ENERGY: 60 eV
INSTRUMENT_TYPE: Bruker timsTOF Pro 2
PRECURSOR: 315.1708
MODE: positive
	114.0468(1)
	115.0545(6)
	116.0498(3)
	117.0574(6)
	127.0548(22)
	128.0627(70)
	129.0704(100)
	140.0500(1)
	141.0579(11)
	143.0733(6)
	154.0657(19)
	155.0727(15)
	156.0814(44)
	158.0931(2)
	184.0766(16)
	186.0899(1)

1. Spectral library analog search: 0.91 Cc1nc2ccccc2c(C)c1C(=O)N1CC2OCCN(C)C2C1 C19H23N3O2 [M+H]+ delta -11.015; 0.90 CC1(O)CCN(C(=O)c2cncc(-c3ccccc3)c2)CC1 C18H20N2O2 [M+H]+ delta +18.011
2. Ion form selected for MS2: [M+H]+
3. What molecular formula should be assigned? C18H22N2O3
4. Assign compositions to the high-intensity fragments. 156.0814 C11H10N+; 154.0657 C11H8N+; 127.0548 C10H7+
5. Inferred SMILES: COCC1CN(C(=O)c2c(C)nc3ccccc3c2C)CCO1
